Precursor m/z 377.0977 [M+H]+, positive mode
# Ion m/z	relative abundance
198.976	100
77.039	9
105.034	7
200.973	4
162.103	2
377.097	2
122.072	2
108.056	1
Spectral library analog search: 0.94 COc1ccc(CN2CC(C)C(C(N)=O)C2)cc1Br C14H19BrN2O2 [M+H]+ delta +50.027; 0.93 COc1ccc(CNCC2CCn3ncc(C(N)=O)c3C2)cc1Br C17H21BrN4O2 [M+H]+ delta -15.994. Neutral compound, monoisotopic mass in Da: 376.0899. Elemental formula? C17H21BrN4O. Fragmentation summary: 198.976 C8H8BrO+; 105.034 C7H5O+; 77.039 C6H5+. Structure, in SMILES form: COc1ccc(CNC2CCN(c3ncccn3)CC2)cc1Br. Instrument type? Bruker timsTOF Pro 2. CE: 20/40/60 eV combined. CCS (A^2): 181.6.
